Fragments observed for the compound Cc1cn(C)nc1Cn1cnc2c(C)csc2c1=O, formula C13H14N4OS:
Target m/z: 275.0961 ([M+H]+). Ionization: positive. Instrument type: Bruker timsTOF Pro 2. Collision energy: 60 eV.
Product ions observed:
|| m/z || rel_int || Annotation ||
|| 68.050 || 35 ||  ||
|| 80.050 || 94 || C5H6N+ ||
|| 81.058 || 30 ||  ||
|| 82.066 || 96 ||  ||
|| 109.077 || 999 || C6H9N2+ ||
